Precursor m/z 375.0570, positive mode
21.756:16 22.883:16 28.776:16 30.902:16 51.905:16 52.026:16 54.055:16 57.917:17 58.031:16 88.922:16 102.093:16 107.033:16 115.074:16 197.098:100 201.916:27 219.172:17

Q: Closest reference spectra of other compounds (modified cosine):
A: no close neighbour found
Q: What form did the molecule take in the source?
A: [M+H]+
Q: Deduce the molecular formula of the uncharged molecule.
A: C18H15ClN2O3S
Q: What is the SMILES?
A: CC(NC(=O)c1snc(O)c1Cl)c1ccc(Oc2ccccc2)cc1
Q: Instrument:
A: Bruker timsTOF Pro 2
Q: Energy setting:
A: stepped 20/40/60 eV
Q: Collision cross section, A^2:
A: 280.0
